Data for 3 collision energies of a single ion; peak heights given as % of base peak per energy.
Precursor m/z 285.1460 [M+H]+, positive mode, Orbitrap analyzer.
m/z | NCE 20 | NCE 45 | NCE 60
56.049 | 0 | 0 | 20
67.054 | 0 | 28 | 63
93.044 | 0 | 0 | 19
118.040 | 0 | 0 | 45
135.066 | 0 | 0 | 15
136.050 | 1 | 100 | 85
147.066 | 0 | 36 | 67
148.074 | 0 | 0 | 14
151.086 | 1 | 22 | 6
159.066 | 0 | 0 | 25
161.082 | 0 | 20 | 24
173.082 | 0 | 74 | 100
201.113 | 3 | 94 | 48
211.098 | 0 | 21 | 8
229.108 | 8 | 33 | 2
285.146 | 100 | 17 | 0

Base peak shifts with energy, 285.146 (C14H17N6O+) first, then 173.082 (C9H9N4+) at the top of the ramp.
Q: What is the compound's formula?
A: C14H16N6O
Q: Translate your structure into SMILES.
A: Cc1noc(C2CCCN(c3ncnc4[nH]ccc34)C2)n1
